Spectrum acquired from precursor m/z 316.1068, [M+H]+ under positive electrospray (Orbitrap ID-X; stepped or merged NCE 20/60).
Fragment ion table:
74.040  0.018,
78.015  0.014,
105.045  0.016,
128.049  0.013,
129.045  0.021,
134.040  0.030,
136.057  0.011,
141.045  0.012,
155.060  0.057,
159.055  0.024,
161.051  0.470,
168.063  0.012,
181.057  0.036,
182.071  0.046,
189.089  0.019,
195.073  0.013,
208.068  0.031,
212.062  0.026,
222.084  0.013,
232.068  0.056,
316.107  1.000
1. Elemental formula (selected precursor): C14H14F4N3O+
2. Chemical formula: C14H13F4N3O
3. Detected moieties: aniline nitrogen; benzene ring; morpholine; pyrimidine
4. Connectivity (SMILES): FC(F)c1nc(N2CCOC(C(F)F)C2)c2ccccc2n1
